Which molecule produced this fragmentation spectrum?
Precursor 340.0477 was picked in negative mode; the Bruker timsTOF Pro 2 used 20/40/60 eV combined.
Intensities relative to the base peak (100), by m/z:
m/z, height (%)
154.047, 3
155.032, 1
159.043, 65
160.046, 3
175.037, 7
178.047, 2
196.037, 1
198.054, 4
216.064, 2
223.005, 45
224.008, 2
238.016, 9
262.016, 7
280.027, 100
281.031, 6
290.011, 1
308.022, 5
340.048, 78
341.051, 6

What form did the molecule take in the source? [M-H]-
Key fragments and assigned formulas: 308.022 C11H9F3NO4S-, 280.027 C10H9F3NO3S-, 159.043 C8H6F3-
Which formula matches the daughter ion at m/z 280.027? C10H9F3NO3S-
Assigned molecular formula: C12H14F3NO5S
Structural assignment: COC(=O)C(O)CNS(=O)(=O)c1ccc(C(F)(F)F)cc1C
